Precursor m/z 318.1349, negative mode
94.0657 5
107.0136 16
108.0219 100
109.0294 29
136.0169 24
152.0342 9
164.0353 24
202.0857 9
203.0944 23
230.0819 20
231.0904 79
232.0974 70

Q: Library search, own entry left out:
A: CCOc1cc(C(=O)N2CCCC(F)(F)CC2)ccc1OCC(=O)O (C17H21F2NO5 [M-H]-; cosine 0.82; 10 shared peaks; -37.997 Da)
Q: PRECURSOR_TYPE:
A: [M-H]-
Q: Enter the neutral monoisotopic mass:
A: 319.1420
Q: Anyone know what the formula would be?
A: C17H21NO5
Q: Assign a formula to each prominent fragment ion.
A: 232.0974 C13H14NO3-, 231.0904 C13H13NO3-, 164.0353 C8H6NO3-
Q: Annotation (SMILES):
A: C=C1CCN(C(=O)c2ccc(OCC(=O)O)c(OCC)c2)CC1
Q: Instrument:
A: Bruker timsTOF Pro 2
Q: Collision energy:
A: 60 eV
Q: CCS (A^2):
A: 184.6
